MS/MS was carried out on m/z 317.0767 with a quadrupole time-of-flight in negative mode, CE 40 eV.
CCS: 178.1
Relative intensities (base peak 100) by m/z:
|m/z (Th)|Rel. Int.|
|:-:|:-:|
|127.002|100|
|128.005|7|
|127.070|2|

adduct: [M-H]-
candidate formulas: C16H15FN2O2S (+0.5 ppm), C14H17F2O4P (+2.3 ppm), C11H10F4N6O (-3.9 ppm), C21H15ClO (+8.9 ppm); 74 CHNOPSFCl formulas within 10 ppm
formula: C16H15FN2O2S
smiles: NC(=O)c1cccc(NC(=O)CCSc2ccc(F)cc2)c1
